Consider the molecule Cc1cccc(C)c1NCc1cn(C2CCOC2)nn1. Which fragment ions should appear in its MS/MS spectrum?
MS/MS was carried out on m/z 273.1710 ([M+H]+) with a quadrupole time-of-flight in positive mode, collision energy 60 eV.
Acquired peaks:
TALL [> 30 %] | 106.066,107.073,120.082
MEDIUM [5–30 %] | 77.039,159.092,145.079,105.071,93.058,79.055,143.073,80.050,115.055,117.058,130.065,142.066,103.055,122.097,144.081,132.081,65.039
CCS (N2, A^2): 169.8
